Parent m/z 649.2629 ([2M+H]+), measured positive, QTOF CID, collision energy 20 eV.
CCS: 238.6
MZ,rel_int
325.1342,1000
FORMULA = C19H17FN2O2
RDBE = 12
